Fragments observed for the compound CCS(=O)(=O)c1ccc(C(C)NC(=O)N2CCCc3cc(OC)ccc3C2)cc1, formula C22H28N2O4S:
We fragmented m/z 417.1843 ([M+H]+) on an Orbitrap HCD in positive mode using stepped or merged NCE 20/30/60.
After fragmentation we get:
STRONG (30-100%): 44.0494	161.0960	178.1227
MEDIUM (5-30%): 121.0644	135.0802	204.1019	221.1287	417.1840
